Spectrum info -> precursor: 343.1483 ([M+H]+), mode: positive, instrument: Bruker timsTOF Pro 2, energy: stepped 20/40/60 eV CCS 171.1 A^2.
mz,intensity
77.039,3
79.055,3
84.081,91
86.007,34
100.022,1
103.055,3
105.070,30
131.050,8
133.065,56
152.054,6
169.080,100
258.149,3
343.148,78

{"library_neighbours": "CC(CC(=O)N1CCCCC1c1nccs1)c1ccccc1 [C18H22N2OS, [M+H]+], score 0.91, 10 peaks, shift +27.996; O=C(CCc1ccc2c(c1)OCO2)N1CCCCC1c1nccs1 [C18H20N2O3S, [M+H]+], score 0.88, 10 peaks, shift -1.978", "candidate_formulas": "C10H23ClN6O5 (-2.4 ppm), C19H22N2O2S (+2.4 ppm), C17H27O3PS (-2.4 ppm), C13H25Cl2FN4O (+6.1 ppm); 65 CHNOPSFCl formulas within 10 ppm", "formula": "C19H22N2O2S", "fragments": "169.080 C8H13N2S+; 133.065 C9H9O+; 105.070 C8H9+; 86.007 C3H4NS+; 84.081 C5H10N+", "diagnostic_ions": "84.081 = tetrahydropyridinium (piperidine type), 77.039 = phenyl", "groups": "amide, benzene ring, piperidine, thiazole", "smiles": "C(=O)(CC1CCOc2ccccc21)N1CCCCC1c1nccs1"}
